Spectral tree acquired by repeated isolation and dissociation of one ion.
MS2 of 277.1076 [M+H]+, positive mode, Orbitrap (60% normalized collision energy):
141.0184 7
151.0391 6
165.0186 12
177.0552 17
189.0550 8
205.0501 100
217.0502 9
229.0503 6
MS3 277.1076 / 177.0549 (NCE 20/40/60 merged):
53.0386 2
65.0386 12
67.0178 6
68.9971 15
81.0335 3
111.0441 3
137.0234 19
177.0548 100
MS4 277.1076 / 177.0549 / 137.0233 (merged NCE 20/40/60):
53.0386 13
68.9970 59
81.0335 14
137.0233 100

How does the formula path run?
C15H17O5+, minus C5H8O2 gives C10H9O3+, minus C3H4 gives C7H5O3+
Formula:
C15H16O5
Based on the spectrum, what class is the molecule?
Benzopyrans / 1-benzopyrans
Assigned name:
Visammiol
What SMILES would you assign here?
Cc1cc(=O)c2c(O)c3c(cc2o1)OC(C(C)(C)O)C3
Which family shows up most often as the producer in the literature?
Apiaceae
